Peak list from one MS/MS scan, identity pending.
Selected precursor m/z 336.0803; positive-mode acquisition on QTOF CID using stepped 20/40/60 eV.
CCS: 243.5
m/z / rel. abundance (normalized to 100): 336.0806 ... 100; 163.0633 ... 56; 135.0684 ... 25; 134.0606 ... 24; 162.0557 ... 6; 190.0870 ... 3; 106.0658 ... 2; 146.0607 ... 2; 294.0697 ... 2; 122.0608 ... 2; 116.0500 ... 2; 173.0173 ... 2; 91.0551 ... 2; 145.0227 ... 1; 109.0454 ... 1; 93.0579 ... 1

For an [M+H]+ ion, the uncharged species has mass 336.0803 - 1.0073 = 335.0730 Da.
Filtering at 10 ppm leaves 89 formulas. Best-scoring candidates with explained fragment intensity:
C12H12F3N3O5 +0.4 ppm, 100%
C17H15ClFNO3 +1.7 ppm, 100%
C15H11F2N3O4 +3.8 ppm, 100%
On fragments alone C17H15ClFNO3 and C12H12F3N3O5 are a draw. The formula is C17H15ClFNO3 (+1.7 ppm, RDBE 10).
Working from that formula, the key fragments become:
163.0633 C9H9NO2+, loss of C8H7ClFO
135.0684 C8H9NO+, loss of C9H7ClFO2
134.0606 C8H8NO+, loss of C9H8ClFO2
Substructure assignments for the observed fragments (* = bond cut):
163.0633 *Oc1ccc2c(c1)NC(=O)CC2
Spectrum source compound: O=C1CCc2ccc(OCCOc3ccc(F)cc3Cl)cc2N1, C17H15ClFNO3.
